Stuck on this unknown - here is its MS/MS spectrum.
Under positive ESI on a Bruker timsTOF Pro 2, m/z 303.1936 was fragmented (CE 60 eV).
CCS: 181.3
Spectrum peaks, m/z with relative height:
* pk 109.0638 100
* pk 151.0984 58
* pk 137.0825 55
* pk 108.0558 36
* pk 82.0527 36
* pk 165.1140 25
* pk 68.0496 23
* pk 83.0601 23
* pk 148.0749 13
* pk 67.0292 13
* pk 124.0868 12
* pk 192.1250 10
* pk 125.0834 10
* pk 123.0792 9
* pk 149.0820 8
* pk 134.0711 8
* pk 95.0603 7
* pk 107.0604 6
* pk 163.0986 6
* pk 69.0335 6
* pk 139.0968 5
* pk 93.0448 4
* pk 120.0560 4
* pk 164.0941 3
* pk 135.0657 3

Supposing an [M+H]+ ion, M works out to 303.1936 - 1.0073 = 302.1863 Da.
Accurate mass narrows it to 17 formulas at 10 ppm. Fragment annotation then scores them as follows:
C12H23FN6O2 -1.1 ppm, 92%
C15H22N6O +2.7 ppm, 100%
C13H27N4O2P -2.8 ppm, 91%
C14H26N2O5 +7.1 ppm, 90%
Most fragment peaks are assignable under C15H22N6O, so it is kept (+2.7 ppm, RDBE 8).
Candidate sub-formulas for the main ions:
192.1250 C9H14N5+, loss of C6H9NO
165.1140 C8H13N4+, loss of C7H10N2O
151.0984 C7H11N4+, loss of C8H12N2O
148.0749 C9H10NO+, loss of C6H13N5
137.0825 C6H9N4+, loss of C9H14N2O
108.0558 C5H6N3+, loss of C10H17N3O
83.0601 C4H7N2+, loss of C11H16N4O
82.0527 C4H6N2+, loss of C11H17N4O
68.0496 C4H6N+, loss of C11H17N5O
Identified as c1(C)cc(N2CCN(Cc3c(C)noc3C)CC2)nc(N)n1 (molecular formula C15H22N6O).
